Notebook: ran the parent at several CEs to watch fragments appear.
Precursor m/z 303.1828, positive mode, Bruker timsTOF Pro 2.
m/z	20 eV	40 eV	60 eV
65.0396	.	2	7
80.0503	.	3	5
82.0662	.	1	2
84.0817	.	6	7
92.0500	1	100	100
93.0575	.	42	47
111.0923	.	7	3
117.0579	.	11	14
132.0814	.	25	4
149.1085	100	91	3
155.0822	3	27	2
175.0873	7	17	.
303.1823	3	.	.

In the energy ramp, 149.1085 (C9H13N2+) starts as the base peak and 92.0500 (C6H6N+) ends as it.
Question: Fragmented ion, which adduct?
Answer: [M+H]+
Question: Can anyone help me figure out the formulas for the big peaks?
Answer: 175.0873 C10H11N2O+; 155.0822 C7H11N2O2+; 149.1085 C9H13N2+; 132.0814 C9H10N+; 117.0579 C8H7N+; 93.0575 C6H7N+; 92.0500 C6H6N+
Question: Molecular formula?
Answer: C16H22N4O2
Question: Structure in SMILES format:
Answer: O=C1NCCCCC1NC(=O)N(Cc1ccccn1)C1CC1
